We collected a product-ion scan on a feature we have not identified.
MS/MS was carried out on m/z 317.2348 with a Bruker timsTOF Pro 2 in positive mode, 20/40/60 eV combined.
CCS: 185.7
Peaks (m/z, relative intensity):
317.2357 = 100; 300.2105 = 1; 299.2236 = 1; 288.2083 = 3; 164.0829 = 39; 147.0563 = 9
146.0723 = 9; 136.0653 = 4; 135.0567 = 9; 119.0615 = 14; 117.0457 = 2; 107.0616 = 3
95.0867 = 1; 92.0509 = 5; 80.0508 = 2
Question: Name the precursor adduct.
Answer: [M+H]+
Question: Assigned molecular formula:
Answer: C18H28N4O
Question: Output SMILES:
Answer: N(CC(C1CCC1)C1CCC1)C(=O)c1cn[nH]c1C1CCNC1
